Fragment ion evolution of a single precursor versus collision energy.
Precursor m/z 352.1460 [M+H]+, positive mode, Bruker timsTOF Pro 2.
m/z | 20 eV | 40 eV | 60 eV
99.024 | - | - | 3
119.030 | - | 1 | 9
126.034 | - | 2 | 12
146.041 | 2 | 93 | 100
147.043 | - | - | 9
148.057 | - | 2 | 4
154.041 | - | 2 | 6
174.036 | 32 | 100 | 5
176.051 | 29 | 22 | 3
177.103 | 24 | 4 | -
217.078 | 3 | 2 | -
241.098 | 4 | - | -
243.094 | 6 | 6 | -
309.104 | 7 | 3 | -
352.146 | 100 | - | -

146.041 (C9H5FN+) becomes the base peak at high energy, while 352.146 (C20H19FN3O2+) holds that role at low energy.
{"fragments": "177.103 C10H13N2O+, 176.051 C10H7FNO+, 174.036 C10H5FNO+, 146.041 C9H5FN+, 126.034 C9H4N+", "formula": "C20H18FN3O2", "smiles": "O=C(c1cnc2ccc(F)cc2c1)N1CCN(c2ccccc2O)CC1"}
